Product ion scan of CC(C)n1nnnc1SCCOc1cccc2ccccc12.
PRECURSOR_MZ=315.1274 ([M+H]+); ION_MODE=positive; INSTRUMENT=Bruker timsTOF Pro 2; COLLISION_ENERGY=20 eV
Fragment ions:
111.068 6 C4H7N4+
129.024 100 C3H5N4S+
145.066 4 C10H9O+
171.072 45 C6H11N4S+
203.053 6 C12H11OS+
230.064 4
273.082 6 C13H13N4OS+
315.129 14 C16H19N4OS+
